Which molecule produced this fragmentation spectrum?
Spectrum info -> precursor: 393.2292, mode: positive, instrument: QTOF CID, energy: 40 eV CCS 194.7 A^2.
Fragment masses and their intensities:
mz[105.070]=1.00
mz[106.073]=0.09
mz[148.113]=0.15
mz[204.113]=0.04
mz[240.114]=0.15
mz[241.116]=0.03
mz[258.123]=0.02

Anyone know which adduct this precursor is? [M+H]+
Give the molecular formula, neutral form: C23H28N4O2
Deduced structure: c1cc(C)ccc1CN(C)CCC(=O)Nc1c(C)n(C)n(-c2ccccc2)c1=O
